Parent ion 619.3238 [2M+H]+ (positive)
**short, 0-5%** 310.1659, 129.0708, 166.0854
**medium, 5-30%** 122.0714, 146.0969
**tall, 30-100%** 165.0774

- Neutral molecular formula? C17H19N5O
- Which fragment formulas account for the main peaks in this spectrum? 165.0774 C7H9N4O+, 146.0969 C10H12N+, 122.0714 C6H8N3+
- Exam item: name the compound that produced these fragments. 3-phenyl-N-({5H,6H,7H-pyrrolo[2,1-c][1,2,4]triazol-3-yl}methyl)-2,5-dihydro-1H-pyrrole-1-carboxamide
- Can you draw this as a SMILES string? O=C(NCc1nnc2n1CCC2)N1CC=C(c2ccccc2)C1
- Instrument: Bruker timsTOF Pro 2
- Which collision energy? 60 eV
- CCS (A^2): 242.3
